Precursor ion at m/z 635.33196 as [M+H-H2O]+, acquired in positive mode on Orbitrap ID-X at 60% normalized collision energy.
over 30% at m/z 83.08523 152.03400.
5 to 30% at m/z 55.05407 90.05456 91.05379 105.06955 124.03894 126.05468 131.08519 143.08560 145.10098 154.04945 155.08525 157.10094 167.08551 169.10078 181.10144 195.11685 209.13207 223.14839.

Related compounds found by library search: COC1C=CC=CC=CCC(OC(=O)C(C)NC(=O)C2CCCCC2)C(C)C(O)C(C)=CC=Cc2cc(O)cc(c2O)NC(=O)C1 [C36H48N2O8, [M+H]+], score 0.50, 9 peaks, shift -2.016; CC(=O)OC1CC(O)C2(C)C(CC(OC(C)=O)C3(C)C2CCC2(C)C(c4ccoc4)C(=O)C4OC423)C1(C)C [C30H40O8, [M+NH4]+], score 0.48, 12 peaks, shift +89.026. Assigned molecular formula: C36H48N2O9. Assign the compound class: Organic acids and derivatives > Carboxylic acids and derivatives. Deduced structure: COC1C=CC=CC=CCC(OC(=O)C(C)NC(=O)C2CCCCC2)C(C)C(O)C(C)=CCCC2=C(O)C(=O)C=C(NC(=O)C1)C2=O. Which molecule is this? Hydroxymycotrienin A.
